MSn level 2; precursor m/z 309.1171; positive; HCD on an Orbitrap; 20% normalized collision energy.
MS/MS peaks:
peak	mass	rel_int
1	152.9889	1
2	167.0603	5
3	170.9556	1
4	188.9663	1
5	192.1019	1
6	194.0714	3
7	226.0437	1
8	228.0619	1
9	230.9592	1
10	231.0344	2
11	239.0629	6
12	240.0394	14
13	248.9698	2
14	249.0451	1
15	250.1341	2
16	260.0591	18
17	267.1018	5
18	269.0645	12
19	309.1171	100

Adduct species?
[M+H]+
Possible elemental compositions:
C17H16N4S (+0.8 ppm), C15H18FN2O2P (+2.7 ppm), C8H16F4N4O4 (-3.1 ppm), C14H23ClFO2P (-3.2 ppm); 22 CHNOPSFCl formulas within 5 ppm
Formula:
C17H16N4S
Formula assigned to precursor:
C17H17N4S+
Can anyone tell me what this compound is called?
3-tert-butyl-6-(1-naphthyl)[1,2,4]triazolo[3,4-b][1,3,4]thiadiazole
Inferred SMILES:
c12nnc(C(C)(C)C)n1nc(-c1cccc3ccccc13)s2
